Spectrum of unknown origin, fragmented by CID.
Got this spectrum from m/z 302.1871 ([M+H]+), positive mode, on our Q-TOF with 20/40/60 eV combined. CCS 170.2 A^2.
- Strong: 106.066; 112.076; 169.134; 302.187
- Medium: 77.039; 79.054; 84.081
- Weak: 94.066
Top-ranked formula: C17H23N3O2
What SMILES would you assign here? C1CC(C(=O)NC2CC2)CCN1C(=O)CNc1ccccc1
What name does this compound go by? N-cyclopropyl-1-[2-(phenylamino)acetyl]piperidine-4-carboxamide
